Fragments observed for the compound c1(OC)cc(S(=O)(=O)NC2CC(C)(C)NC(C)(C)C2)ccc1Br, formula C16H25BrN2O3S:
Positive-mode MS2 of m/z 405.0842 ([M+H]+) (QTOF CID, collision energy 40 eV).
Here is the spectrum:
strong (>30%): 123.1177 [C9H15+] 248.9221 [C7H6BrO3S+]
medium (5-30%): 81.0700 [C6H9+] 83.0740 [C5H9N+] 84.0813 [C5H10N+] 140.1444 [C9H18N+] 184.9605 [C7H6BrO+] 200.9562 212.9673 214.9650 331.9953 [C12H15BrNO3S+]
weak (<5%): 79.0536 [C6H7+] 100.1000 [C5H12N2+] 154.9501 [C6H4Br+] 332.9933
